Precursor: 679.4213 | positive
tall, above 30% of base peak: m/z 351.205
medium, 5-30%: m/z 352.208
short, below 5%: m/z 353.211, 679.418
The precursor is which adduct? [2M+Na]+
Write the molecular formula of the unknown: C20H28N2O2
Main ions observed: 351.205 C20H28N2NaO2+
MS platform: Bruker timsTOF Pro 2
Collision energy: stepped 20/40/60 eV
Collision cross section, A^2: 263.9
